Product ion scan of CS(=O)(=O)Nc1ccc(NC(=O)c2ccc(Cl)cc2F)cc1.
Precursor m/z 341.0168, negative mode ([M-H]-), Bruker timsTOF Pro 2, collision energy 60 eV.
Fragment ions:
216.011|100
242.027|9
63.962|7 O2S-
78.986|6 CH3O2S-
180.032|6
76.970|5 CHO2S-
108.985|5 C6H2Cl-
Ion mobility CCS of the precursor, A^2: 182.8
